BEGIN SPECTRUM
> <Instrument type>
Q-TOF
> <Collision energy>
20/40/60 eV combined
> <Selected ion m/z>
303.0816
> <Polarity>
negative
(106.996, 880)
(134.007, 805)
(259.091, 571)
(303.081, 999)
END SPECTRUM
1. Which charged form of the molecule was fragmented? [M-H]-
2. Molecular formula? C15H16N2O3S
3. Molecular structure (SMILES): CC1CN(C(=O)c2cccc3scnc23)CC1(C)C(=O)O
